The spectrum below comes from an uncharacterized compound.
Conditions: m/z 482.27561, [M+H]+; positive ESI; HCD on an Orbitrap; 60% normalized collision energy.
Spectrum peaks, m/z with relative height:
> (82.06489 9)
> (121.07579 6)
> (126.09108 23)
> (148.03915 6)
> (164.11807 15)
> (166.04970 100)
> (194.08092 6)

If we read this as [M+H]+, the neutral should be 482.27561 - 1.0073 = 481.2683 Da.
Within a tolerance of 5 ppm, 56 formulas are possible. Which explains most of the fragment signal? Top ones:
C21H36ClN9O2 +0.6 ppm, 100%
C20H36N9O3P +1.0 ppm, 100%
C26H35N5O4 -1.2 ppm, 100%
C21H35F4N5O3 +1.5 ppm, 97%
C23H36FN5O5 -3.6 ppm, 100%
Candidate C26H35N5O4 preferred (-1.2 ppm, RDBE 12); candidates such as C21H36ClN9O2 achieve the same coverage only with more heteroatom kinds.
Which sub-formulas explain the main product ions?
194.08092 C10H12NO3+, loss of C16H24N4O
166.04970 C8H8NO3+, loss of C18H28N4O
164.11807 C9H14N3+, loss of C17H22N2O4
126.09108 C7H12NO+, loss of C19H24N4O3
82.06489 C5H8N+, loss of C21H28N4O4
Confirmed: CCOC(=O)c1[nH]c(C)c(C(=O)N2CCC(CC(=O)N3CCN(c4ccccn4)CC3)CC2)c1C (C26H35N5O4).
